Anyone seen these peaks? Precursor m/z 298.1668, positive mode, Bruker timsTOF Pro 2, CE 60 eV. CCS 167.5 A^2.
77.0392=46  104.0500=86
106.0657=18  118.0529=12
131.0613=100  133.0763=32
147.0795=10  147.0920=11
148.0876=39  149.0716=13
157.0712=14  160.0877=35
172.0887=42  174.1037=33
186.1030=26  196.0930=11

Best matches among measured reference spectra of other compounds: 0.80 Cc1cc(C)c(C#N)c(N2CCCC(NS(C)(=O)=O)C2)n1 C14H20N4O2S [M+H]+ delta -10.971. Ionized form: [M+H]+. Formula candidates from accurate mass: C16H19N5O (+1.9 ppm), C12H27NO5S (-4.9 ppm), C15H23NO5 (+6.4 ppm), C10H24ClN5O3 (+9.3 ppm), C9H24N5O4P (+9.9 ppm); 20 CHNOPSFCl formulas within 10 ppm. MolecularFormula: C16H19N5O. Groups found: nitrile, pyridine, piperidine. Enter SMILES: Cc1cc(C)c(C#N)c(N2CCCC(c3nc(C)no3)C2)n1.
